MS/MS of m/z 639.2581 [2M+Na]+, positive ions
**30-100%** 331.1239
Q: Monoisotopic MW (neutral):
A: 308.1336
Q: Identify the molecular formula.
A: C16H18F2N2O2
Q: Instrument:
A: Bruker timsTOF Pro 2
Q: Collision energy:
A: 20 eV
Q: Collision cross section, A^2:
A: 230.2
